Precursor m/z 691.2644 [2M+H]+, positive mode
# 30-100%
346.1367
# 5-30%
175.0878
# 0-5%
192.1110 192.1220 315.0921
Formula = C18H17F2N3O2
Fragments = 346.1367 C18H18F2N3O2+
Smiles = CN1C(=O)CC(NC(=O)Cc2cc(F)ccc2F)C1c1cccnc1
Instrument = Bruker timsTOF Pro 2
Collision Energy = stepped 20/40/60 eV
Ccs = 278.7
